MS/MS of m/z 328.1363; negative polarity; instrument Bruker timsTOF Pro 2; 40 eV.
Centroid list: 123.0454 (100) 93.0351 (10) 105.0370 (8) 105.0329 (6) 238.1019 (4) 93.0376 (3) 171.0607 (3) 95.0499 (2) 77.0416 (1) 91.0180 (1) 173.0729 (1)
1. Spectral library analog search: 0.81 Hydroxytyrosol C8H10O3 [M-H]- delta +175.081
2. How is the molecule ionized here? [M-H]-
3. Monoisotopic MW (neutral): 329.1427
4. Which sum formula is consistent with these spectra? C19H20FNO3
5. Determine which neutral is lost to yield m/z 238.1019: C3H6O3
6. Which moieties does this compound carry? amide; alcohol; benzene ring; aryl fluoride
7. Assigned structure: O=C(NC1(c2ccc(F)cc2)CC1)C(C)Oc1cccc(CO)c1
8. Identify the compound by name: N-[1-(4-fluorophenyl)cyclopropyl]-2-[3-(hydroxymethyl)phenoxy]propanamide
